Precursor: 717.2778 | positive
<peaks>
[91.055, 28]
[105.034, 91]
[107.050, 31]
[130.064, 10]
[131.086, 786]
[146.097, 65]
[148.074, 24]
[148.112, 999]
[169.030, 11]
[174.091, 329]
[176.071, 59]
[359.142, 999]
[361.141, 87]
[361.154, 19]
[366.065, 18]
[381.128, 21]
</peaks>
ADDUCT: [2M+H]+
FORMULA: C19H22N2O3S
PRECURSOR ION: C38H45N4O6S2+
FRAGMENTS: 174.091 C11H12NO+; 148.112 C10H14N+; 146.097 C10H12N+; 131.086 C10H11+
SMILES: c1cccc(C2CCN(C(=O)NCc3ccc(S(C)(=O)=O)cc3)C2)c1
INSTRUMENT: Bruker timsTOF Pro 2
COLLISION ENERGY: 60 eV
CCS: 259.3
